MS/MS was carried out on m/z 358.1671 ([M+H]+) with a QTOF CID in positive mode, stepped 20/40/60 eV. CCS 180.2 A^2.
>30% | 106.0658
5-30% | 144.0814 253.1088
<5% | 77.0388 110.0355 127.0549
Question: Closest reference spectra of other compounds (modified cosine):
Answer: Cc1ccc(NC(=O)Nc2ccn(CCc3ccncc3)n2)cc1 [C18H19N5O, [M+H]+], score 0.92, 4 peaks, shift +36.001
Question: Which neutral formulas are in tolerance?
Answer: C21H19N5O (+2.4 ppm), C16H19F4N5 (+6.1 ppm), C19H29Cl2NO (-7.8 ppm); 51 CHNOPSFCl formulas within 10 ppm
Question: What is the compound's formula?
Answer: C21H19N5O
Question: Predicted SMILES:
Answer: O=C(Nc1ccn(CCc2ccncc2)n1)Nc1cccc2ccccc12
